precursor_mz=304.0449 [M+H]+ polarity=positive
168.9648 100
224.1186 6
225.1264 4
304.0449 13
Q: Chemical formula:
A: C14H14BrN3
Q: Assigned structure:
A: C1(c2cc(NCc3ccc(Br)cc3)ncn2)CC1
Q: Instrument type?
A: Orbitrap ID-X
Q: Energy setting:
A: 45% (normalized)
